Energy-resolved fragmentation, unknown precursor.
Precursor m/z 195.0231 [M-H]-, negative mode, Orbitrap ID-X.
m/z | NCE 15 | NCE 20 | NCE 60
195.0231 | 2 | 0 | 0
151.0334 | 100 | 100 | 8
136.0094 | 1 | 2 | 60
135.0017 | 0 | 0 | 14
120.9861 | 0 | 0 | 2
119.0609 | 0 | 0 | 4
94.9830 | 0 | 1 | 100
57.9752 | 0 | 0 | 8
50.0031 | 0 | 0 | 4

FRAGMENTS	151.0334 C7H7N2S-, 136.0094 C6H4N2S-, 135.0017 C6H3N2S-
FORMULA	C8H8N2O2S
SMILES	Cc1nn(C)c2sc(C(=O)O)cc12
